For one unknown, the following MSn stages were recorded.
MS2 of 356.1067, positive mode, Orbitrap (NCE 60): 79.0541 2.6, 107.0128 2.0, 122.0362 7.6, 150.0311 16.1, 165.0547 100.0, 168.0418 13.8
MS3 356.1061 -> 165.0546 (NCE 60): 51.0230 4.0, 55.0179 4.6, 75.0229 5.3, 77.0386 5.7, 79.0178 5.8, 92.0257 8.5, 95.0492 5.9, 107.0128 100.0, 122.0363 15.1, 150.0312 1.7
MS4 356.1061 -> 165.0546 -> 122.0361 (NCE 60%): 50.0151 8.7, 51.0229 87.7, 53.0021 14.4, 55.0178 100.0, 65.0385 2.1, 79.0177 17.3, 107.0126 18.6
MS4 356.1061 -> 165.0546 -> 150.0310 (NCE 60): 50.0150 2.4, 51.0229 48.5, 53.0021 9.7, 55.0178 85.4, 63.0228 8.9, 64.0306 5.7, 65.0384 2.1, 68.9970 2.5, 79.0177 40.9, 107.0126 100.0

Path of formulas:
C18H18N3O3S+ -(C9H9N3S)-> C9H9O3+ -(C2H3O)-> C7H6O2+
C18H18N3O3S+ -(C9H9N3S)-> C9H9O3+ -(CH3)-> C8H6O3+
Adduct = [M+H]+
Formula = C18H17N3O3S
Smiles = COc1cccc(OC)c1C(=O)Nc1nnc(-c2ccccc2C)s1
